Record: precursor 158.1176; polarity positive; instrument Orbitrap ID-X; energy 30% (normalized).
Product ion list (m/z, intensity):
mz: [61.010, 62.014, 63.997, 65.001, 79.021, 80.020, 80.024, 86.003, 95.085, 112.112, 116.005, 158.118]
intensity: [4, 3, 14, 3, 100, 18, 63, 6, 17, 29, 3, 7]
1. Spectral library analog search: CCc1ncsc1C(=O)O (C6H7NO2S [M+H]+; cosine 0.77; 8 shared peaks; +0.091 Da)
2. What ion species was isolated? [M+H]+
3. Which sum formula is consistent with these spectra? C8H15NO2
